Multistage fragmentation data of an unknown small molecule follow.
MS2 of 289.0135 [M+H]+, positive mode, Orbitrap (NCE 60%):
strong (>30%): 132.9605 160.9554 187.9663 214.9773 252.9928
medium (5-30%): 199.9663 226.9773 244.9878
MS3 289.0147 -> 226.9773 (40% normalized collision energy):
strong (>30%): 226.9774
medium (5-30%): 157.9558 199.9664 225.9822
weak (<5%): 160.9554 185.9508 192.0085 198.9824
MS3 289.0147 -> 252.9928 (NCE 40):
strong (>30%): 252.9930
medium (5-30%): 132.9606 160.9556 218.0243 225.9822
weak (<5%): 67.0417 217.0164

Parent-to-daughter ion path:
C11H11Cl2N2O3+ -(C2H6O2)-> C9H5Cl2N2O+
C11H11Cl2N2O3+ -(H4O2)-> C11H7Cl2N2O+
{"formula": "C11H10Cl2N2O3", "smiles": "OC1CN(c2nc3cc(Cl)cc(Cl)c3o2)CC1O", "name": "1-(5,7-dichloro-1,3-benzoxazol-2-yl)pyrrolidine-3,4-diol"}
